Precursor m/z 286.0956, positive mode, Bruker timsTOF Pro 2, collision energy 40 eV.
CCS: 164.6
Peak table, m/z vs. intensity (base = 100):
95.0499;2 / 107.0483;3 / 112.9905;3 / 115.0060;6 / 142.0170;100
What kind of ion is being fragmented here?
[M+H]+
Which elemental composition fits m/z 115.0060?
C4H4ClN2+
Empirical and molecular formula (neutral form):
C12H16ClN3O3
Contained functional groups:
carboxylic acid, pyrimidine, aryl chloride
Known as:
3-[(5-chloropyrimidin-2-yl)amino]-2-(oxan-4-yl)propanoic acid
Inferred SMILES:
O=C(O)C(CNc1ncc(Cl)cn1)C1CCOCC1
